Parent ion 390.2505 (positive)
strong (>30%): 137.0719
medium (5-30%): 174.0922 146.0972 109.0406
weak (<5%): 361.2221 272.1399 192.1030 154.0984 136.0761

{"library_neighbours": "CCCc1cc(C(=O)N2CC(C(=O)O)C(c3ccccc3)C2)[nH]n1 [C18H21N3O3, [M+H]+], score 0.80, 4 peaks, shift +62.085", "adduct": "[M+H]+", "formula": "C20H31N5O3", "fragments": "174.0922 C11H12NO+, 146.0972 C10H12N+, 137.0719 C7H9N2O+, 109.0406 C5H5N2O+", "smiles": "CCn1cc(C(=O)NCC23CC(C(=O)N(C)C)(C2)C2(CCNCC2)O3)c(C)n1", "instrument": "Bruker timsTOF Pro 2", "collision_energy": "40 eV", "ccs": "202.8"}
